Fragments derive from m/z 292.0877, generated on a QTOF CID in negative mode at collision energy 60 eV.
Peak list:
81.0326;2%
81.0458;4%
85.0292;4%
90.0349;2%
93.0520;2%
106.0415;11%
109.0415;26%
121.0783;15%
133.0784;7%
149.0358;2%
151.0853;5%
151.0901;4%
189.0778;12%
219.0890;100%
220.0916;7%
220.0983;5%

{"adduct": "[M-H]-", "formula": "C12H15N5O2S", "groups": "amide; pyrazole", "smiles": "Cc1nnc(NC(=O)C2CCOC2c2cnn(C)c2)s1"}
